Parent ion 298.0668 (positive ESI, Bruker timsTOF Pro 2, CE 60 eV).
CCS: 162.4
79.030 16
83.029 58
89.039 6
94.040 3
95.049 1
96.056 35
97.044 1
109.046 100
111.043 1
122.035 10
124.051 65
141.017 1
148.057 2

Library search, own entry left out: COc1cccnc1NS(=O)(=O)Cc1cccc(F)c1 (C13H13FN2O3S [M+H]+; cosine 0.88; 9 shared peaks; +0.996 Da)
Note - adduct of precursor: [M+H]+
Which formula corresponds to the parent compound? C12H12FN3O3S
Fragmentation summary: 122.035 C5H4N3O+; 109.046 C7H6F+; 79.030 C4H3N2+
Suggested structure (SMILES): COc1ccc(NS(=O)(=O)c2ccc(F)cc2C)nn1
What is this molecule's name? 4-fluoro-N-(6-methoxypyridazin-3-yl)-2-methylbenzene-1-sulfonamide
